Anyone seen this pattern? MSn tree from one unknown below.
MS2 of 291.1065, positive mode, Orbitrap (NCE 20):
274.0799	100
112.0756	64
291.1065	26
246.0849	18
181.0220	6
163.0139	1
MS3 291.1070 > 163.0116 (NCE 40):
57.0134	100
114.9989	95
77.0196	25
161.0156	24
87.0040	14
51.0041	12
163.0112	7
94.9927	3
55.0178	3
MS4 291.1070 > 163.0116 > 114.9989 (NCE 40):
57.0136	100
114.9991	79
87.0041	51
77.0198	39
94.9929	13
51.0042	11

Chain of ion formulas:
C11H14F3N4O2+ -(C6H12N2O)-> C5H2F3N2O+ -(FHN2)-> C5HF2O+
1. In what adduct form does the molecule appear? [M+H]+
2. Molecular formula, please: C11H13F3N4O2
3. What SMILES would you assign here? NC(=O)C1CCCN(C(=O)c2cc(C(F)(F)F)[nH]n2)C1
4. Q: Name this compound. 1-[3-(trifluoromethyl)-1H-pyrazole-5-carbonyl]piperidine-3-carboxamide
